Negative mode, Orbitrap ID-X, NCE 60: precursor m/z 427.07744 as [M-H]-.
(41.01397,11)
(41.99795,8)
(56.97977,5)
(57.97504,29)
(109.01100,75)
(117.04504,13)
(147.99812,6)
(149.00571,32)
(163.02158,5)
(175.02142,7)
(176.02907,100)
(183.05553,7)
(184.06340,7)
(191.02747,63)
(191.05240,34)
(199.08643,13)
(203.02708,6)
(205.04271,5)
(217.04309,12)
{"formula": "C21H20N2O4S2", "groups": "carboxylic acid; amide; methoxy; thioether; benzene ring; thiazole", "smiles": "COc1ccc(-c2nc(NC(=O)CSc3ccccc3)sc2CCC(=O)O)cc1"}
